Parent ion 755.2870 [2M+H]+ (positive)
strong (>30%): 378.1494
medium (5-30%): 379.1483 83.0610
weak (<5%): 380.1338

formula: C18H23N3O4S
smiles: COc1cccc(C(C)C(=O)N2CCS(=O)(=O)CC2c2cnn(C)c2)c1
name: 4-[2-(3-methoxyphenyl)propanoyl]-3-(1-methyl-1H-pyrazol-4-yl)-1lambda6-thiomorpholine-1,1-dione
instrument: Bruker timsTOF Pro 2
collision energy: 20 eV
